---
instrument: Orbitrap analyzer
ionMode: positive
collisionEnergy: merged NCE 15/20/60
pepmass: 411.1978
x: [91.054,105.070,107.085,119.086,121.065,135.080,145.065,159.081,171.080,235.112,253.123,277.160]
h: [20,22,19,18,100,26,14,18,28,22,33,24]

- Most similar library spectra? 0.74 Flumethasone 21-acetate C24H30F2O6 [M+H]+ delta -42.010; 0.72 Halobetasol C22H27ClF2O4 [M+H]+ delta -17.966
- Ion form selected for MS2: [M+H]+
- Formula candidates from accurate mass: C22H28F2O5 (+0.1 ppm), C25H28ClFN2 (-4.8 ppm), C10H23F5N10O2 (-5.0 ppm); 57 CHNOPSFCl formulas within 5 ppm
- What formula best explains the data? C22H28F2O5
- Exercise: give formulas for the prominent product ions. 277.160 C17H22FO2+; 253.123 C14H18FO3+; 135.080 C9H11O+; 121.065 C8H9O+; 105.070 C8H9+
- Name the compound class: Steroids and steroid derivatives / Hydroxysteroids
- Structure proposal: CC1CC2C3CC(F)C4=CC(=O)C=CC4(C)C3(F)C(O)CC2(C)C1(O)C(=O)CO
